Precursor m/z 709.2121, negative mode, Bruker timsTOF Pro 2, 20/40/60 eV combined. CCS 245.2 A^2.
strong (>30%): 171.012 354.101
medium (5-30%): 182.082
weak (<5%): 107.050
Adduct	[2M-H]-
Formula	C16H21NO6S
Precursor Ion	C32H41N2O12S2-
Fragments	354.101 C16H20NO6S-; 182.082 C9H12NO3-; 171.012 C7H7O3S-
Smiles	COc1ccc(S(=O)(=O)CC(C)C(=O)N2CCCC2C(=O)O)cc1
